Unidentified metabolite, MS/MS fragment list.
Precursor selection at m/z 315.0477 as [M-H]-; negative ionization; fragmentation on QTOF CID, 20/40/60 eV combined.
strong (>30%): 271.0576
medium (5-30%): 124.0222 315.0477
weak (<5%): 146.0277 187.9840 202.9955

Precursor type [M-H]-; M(neutral) = 315.0477 + 1.0073 = 316.0550 Da.
Of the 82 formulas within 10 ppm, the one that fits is C12H16N2O4S2 (-0.5 ppm, RDBE 6).
Assigned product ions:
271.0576 C11H15N2O2S2-, loss of carbon dioxide (CO2)
202.9955 C6H7N2O2S2-, loss of C6H8O2
187.9840 C6H6NO2S2-, loss of C6H9NO2
146.0277 C5H8NO2S-, loss of C7H7NO2S
124.0222 C6H6NS-, loss of C6H9NO4S
Product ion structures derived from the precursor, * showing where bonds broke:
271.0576 *C1CCCN(S(=O)(=O)c2cnc(C3CC3)s2)C1
202.9955 *N(*)S(=O)(=O)c1cnc(C2CC2)s1
187.9840 *S(=O)(=O)c1cnc(C2CC2)s1
146.0277 *C1CCCN(S(*)(=O)=O)C1
Answer: C12H16N2O4S2, O=C(O)C1CCCN(S(=O)(=O)c2cnc(C3CC3)s2)C1
